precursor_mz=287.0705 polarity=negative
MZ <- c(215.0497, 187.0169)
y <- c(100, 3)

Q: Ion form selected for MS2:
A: [M-H]-
Q: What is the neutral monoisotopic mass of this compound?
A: 288.0780
Q: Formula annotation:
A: C11H16N2O5S
Q: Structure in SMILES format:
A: CCOc1ccc(S(=O)(=O)N(C)CCC(=O)O)cn1
Q: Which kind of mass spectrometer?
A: Bruker timsTOF Pro 2
Q: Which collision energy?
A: 20 eV
Q: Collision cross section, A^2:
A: 166.8
